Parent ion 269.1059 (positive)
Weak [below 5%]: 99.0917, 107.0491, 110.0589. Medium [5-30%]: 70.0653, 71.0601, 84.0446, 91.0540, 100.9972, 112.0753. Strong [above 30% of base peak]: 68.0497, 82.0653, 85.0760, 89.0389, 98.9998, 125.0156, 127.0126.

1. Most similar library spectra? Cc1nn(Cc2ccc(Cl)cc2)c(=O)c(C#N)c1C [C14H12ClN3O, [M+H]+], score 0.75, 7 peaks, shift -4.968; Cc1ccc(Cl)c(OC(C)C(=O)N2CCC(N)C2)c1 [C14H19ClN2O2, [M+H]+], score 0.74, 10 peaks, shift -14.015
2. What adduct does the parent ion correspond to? [M+H]+
3. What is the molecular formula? C13H17ClN2O2
4. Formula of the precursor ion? C13H18ClN2O2+
5. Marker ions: 125.0156 = chlorobenzyl; 70.0653 = pyrrolinium (proline/pyrrolidine immonium)
6. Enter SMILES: Cc1cc(Cl)ccc1OCC(=O)N1CCC(N)C1
7. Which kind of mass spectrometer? Bruker timsTOF Pro 2
8. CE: 60 eV
9. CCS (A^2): 164.7
